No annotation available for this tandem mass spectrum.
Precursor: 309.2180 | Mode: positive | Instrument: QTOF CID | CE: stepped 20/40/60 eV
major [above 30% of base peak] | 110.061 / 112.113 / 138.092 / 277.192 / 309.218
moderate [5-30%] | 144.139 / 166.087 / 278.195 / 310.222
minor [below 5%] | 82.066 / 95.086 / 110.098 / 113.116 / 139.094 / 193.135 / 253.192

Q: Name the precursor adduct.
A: [M+H]+
Q: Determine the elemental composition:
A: C17H28N2O3
Q: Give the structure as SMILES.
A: CCc1noc(CC)c1CC(=O)N1CCCCC(COC)C1
Q: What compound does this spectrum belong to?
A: 2-(3,5-diethyl-1,2-oxazol-4-yl)-1-[3-(methoxymethyl)azepan-1-yl]ethan-1-one
